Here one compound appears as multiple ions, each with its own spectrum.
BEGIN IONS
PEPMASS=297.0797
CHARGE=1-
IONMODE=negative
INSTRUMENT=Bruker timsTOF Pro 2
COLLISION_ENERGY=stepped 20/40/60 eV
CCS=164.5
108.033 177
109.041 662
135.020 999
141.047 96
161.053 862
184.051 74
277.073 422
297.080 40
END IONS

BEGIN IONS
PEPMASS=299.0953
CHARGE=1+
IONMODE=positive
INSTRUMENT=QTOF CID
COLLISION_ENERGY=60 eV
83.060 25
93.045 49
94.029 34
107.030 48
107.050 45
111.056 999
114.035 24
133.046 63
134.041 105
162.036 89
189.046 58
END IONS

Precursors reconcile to 298.0870 from 297.0797 as [M-H]-; 298.0880 from 299.0953 as [M+H]+.
formula	C15H11FN4O2
fragments	from the [M+H]+ precursor, 189.046 C10H6FN2O+, 93.045 C5H5N2+
smiles	O=C(Nc1ccncc1O)c1c[nH]nc1-c1ccccc1F
